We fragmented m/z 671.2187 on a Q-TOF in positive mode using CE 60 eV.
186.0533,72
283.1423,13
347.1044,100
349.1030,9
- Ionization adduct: [2M+Na]+
- Monoisotopic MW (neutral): 324.1144
- Which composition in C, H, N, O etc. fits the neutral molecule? C15H20N2O4S
- Candidate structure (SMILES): CCc1nc(O)c(C(=O)N2CC(C3CS(=O)(=O)C3)C2)cc1C
